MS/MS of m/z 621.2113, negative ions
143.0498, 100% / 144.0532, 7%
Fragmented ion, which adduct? [M+Cl]-. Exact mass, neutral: 586.2414. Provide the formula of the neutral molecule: C31H38O11. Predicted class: Lipids and lipid-like molecules > Prenol lipids > Diterpenoids. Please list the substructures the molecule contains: ester, ketone, alcohol, benzene ring. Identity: Baccatin III. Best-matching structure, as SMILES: CC(=O)OC1C(=O)C2(C)C(O)CC3OCC3(OC(C)=O)C2C(OC(=O)c2ccccc2)C2(O)CC(O)C(C)=C1C2(C)C. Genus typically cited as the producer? Taxus. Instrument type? Orbitrap ID-X. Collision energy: NCE 60%.
